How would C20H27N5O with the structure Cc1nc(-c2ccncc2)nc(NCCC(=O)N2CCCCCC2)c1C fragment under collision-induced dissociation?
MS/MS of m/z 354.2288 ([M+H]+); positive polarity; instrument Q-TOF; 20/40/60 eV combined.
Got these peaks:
143.061 : 2, 154.124 : 11 "C9H16NO+", 184.088 : 4 "C11H10N3+", 201.114 : 8 "C11H13N4+", 213.114 : 68 "C12H13N4+", 255.125 : 2 "C14H15N4O+", 354.230 : 100 "C20H28N5O+"
Collision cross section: 197.2
